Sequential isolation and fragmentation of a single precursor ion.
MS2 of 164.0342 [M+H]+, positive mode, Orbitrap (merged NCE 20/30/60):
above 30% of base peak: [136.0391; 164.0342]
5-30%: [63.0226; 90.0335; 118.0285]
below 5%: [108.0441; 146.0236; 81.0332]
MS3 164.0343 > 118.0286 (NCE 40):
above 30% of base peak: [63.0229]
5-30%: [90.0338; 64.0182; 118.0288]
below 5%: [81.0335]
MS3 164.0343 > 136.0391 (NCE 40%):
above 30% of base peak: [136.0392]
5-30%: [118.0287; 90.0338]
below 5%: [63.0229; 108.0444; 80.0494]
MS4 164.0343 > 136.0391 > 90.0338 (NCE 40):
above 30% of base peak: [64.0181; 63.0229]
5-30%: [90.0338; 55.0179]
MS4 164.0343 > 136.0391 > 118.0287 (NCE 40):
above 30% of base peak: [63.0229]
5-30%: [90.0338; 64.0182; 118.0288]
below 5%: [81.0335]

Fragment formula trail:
C8H6NO3+ -(CH2O2)-> C7H4NO+
C8H6NO3+ -(CO)-> C7H6NO2+ -(CH2O2)-> C6H4N+
C8H6NO3+ -(CO)-> C7H6NO2+ -(H2O)-> C7H4NO+
Question: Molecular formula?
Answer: C8H5NO3
Question: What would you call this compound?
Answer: furo[3,2-c]pyridine-4-carboxylic acid
Question: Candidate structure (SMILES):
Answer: O=C(O)c1nccc2occc12
